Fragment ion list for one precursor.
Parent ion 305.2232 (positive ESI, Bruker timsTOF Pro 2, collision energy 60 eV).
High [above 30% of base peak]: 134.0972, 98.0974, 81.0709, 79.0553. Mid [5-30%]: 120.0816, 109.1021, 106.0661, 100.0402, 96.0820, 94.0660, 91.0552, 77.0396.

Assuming [M+H]+, subtracting the adduct gives 305.2232 - 1.0073 = 304.2159 Da for the neutral.
Tolerance 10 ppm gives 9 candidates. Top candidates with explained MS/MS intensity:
C11H28N8S +0.5 ppm, 67%
C18H28N2O2 +2.8 ppm, 100%
C13H26F2N6 -9.1 ppm, 67%
The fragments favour C18H28N2O2 (+2.8 ppm; RDBE 6).
Product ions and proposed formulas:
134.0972 C9H12N+, loss of C9H17NO2
98.0974 C6H12N+, loss of C12H17NO2
81.0709 C6H9+, loss of C12H20N2O2
79.0553 C6H7+, loss of C12H22N2O2
77.0396 C6H5+, loss of C12H24N2O2
What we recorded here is N-({bicyclo[2.2.1]heptan-2-yl}methyl)-3-(5-tert-butyl-1,3-oxazol-2-yl)propanamide, with formula C18H28N2O2 and SMILES CC(C)(C)c1cnc(CCC(=O)NCC2CC3CCC2C3)o1.
Remember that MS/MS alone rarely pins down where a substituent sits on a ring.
